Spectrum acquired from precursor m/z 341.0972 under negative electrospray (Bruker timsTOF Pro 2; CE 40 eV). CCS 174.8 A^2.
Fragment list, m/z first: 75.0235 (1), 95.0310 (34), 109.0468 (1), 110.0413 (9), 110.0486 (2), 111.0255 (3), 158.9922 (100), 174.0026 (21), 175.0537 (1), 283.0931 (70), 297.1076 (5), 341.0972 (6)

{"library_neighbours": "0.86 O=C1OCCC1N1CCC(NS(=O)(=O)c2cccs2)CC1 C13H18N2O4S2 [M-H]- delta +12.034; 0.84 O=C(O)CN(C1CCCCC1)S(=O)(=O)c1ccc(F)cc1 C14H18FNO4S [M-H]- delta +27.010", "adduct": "[M-H]-", "candidate_formulas": "C15H19FN2O4S (-1.4 ppm), C23H15FO2 (-3.3 ppm), C14H14N8OS (+9.8 ppm); 88 CHNOPSFCl formulas within 10 ppm", "formula": "C15H19FN2O4S", "fragments": "297.1076 C14H18FN2O2S-, 283.0931 C13H16FN2O2S-, 174.0026 C6H5FNO2S-, 158.9922 C6H4FO2S-, 95.0310 C6H4F-", "neutral_losses": "CO2 (carbon dioxide) to 297.1076", "smiles": "O=C1OCCC1N1CCCC(NS(=O)(=O)c2cccc(F)c2)C1"}
